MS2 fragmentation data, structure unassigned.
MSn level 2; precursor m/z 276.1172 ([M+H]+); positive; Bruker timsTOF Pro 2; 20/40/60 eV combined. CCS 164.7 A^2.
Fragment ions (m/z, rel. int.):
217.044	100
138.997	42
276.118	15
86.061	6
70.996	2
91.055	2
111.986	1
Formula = C14H17N3OS
Smiles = CCN(C)C(=O)Nc1nc(Cc2ccccc2)cs1
